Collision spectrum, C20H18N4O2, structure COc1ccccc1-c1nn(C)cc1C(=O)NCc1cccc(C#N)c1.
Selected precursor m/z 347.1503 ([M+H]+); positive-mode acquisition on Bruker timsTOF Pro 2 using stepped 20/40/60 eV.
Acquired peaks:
89.0389 23
116.0507 78
131.0498 21
146.0606 35
146.0846 21
159.0922 24
172.0637 55
174.0795 155
187.0873 100
189.1028 174
199.0505 24
200.0589 548
215.0821 999
347.1505 61
CCS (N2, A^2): 188.7
